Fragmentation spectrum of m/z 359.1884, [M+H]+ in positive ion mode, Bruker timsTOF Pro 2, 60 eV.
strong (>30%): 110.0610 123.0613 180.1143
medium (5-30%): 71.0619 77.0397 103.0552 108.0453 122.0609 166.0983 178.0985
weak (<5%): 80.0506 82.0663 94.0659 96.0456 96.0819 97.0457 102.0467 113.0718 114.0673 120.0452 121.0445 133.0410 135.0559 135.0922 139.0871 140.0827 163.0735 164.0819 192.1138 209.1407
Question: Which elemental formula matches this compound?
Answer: C19H23FN4O2
Question: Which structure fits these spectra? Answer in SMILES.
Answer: Cc1ccc(F)c(CC(=O)N2CCC(c3cc(O)nc(N(C)C)n3)C2)c1
